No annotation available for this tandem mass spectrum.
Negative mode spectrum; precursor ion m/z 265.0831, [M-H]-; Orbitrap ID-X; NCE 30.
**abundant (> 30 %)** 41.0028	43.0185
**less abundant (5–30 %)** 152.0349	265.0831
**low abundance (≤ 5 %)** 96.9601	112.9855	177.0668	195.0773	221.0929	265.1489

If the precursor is [M-H]-, then M = 265.0831 + 1.0073 = 266.0904 Da.
5 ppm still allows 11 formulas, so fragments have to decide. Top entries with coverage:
C8H10F4N6 +0.3 ppm, 0%
C12H14N2O5 +0.4 ppm, 10%
C11H20FO2PS -0.7 ppm, 4%
C10H16F2N2O2S +1.2 ppm, 9%
C18H12F2 -1.2 ppm, 0%
Formula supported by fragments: C12H14N2O5, +0.4 ppm, RDBE 7.
Assign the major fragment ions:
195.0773 C9H11N2O3-, loss of C3H2O2
43.0185 C2H3O-, loss of C10H10N2O4
41.0028 C2HO-, loss of C10H12N2O4
Which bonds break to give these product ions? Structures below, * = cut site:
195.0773 *OCCN(*)C(=O)c1ccc(OC)nc1
The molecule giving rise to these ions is COc1ccc(C(=O)N2CCOC(C(=O)O)C2)cn1 (C12H14N2O5).
